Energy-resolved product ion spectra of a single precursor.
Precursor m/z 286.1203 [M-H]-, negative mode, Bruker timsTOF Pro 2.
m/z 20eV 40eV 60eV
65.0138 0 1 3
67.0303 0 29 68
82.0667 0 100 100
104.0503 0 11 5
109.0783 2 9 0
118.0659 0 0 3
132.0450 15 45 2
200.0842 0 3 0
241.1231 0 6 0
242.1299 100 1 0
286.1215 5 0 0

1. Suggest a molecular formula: C15H17N3O3
2. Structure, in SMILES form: CCCn1nccc1C(=O)Nc1ccc(CC(=O)O)cc1
3. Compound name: 2-[4-(1-propyl-1H-pyrazole-5-amido)phenyl]acetic acid
